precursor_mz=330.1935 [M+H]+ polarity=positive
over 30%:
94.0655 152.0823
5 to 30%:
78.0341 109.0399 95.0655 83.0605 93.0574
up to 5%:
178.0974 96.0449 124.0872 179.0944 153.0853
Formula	C17H23N5O2
Groups	amide, methoxy, piperazine, pyrimidine
Smiles	C1CN(C(=O)CC(C)n2cccc2)CCN1c1nccc(OC)n1
Instrument	Bruker timsTOF Pro 2
Collision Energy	60 eV
Ccs	172.9
